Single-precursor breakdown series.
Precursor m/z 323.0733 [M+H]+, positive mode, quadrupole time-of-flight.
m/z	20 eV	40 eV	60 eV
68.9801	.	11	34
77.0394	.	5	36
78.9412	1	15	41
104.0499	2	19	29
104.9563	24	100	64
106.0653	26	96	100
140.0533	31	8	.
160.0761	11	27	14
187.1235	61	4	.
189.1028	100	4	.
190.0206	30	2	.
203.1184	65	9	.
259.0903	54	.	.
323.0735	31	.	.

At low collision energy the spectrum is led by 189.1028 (C11H13N2O+); at high energy, 106.0653 (C7H8N+) takes over.
FRAGMENTS: 203.1184 C12H15N2O+, 190.0206 C6H9ClN3S+, 189.1028 C11H13N2O+, 187.1235 C12H15N2+, 160.0761 C10H10NO+, 106.0653 C7H8N+, 104.0499 C7H6N+, 77.0394 C6H5+
FORMULA: C14H15ClN4OS
SMILES: CN(Cc1nnsc1Cl)C1CCN(c2ccccc2)C1=O
